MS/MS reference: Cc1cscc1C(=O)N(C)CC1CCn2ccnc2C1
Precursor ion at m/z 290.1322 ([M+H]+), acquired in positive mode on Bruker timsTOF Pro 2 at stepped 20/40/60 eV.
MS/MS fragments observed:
97.0110=0.12 <C5H5S+> / 119.0608=0.04 <C7H7N2+> / 120.0686=0.03 <C7H8N2+> / 121.0764=0.08 <C7H9N2+> / 125.0061=0.98 <C6H5OS+> / 135.0923=0.10 <C8H11N2+> / 272.1225=0.05 <C15H18N3S+> / 290.1332=1.00 <C15H20N3OS+>
